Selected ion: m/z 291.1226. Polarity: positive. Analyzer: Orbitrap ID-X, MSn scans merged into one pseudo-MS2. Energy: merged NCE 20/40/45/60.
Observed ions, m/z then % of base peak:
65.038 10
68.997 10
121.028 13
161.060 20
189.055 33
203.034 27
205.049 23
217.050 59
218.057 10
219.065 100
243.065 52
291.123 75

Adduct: [M+H]+
Neutral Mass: 290.1154
Precursor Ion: C16H19O5+
Fragments: 243.065 C14H11O4+, 219.065 C12H11O4+, 217.050 C12H9O4+
Formula: C16H18O5
Rdbe: 8
Class: Benzopyrans
Np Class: Polyketides > Chromanes > Chromones
Groups: alcohol, methoxy, benzene ring
Smiles: COc1c2c(cc3oc(C)cc(=O)c13)OC(C(C)(C)O)C2
Name: 5-O-Methylvisamminol
Reported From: Saposhnikovia divaricata
